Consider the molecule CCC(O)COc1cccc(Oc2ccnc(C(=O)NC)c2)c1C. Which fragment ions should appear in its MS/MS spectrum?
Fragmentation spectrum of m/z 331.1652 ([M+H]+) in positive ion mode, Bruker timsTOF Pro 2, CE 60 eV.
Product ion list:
77.0390	32
91.0544	37
105.0699	23
115.0545	56
117.0698	44
127.0548	100
131.0497	22
144.0809	23
145.0650	49
154.0657	49
170.0600	28
182.0605	50
185.0479	75
186.0319	25
198.0555	56
199.0628	37
200.0701	40
212.0720	21
214.0503	24
239.0815	25
CCS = 179.7
